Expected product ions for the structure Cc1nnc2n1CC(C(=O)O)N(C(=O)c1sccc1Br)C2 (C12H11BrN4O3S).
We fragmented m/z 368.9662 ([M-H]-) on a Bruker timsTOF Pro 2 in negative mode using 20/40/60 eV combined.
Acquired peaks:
78.9179 ; intensité 322 <Br-> | 160.9067 ; intensité 999 <C4H2BrS-> | 163.0622 ; intensité 102 <C7H7N4O-> | 229.9277 ; intensité 614 <C7H5BrNOS-> | 324.9755 ; intensité 46 <C11H10BrN4OS->
Collision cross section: 183.6
